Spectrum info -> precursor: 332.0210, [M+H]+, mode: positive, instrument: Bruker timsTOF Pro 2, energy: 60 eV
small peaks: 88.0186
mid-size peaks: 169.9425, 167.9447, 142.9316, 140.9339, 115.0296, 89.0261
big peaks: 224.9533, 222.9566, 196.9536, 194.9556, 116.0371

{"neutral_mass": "331.0132", "precursor_ion": "C12H13BrF2N3O+", "formula": "C12H12BrF2N3O", "smiles": "CCN(CC(F)F)C(=O)c1cc(Br)cc2[nH]cnc12"}
